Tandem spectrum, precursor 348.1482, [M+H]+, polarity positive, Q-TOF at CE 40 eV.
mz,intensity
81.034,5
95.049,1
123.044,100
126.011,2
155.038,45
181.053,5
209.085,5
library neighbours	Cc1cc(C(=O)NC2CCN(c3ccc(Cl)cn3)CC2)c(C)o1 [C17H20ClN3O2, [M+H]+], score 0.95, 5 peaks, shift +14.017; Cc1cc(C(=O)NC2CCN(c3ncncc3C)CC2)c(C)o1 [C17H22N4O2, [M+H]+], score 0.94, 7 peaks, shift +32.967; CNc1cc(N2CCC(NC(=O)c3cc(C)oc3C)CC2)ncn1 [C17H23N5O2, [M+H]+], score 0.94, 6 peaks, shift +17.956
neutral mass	347.1401
formula	C18H22ClN3O2
smiles	Cc1ccc(Cl)c(N2CCC(NC(=O)c3cc(C)oc3C)CC2)n1
name	N-[1-(3-chloro-6-methylpyridin-2-yl)piperidin-4-yl]-2,5-dimethylfuran-3-carboxamide
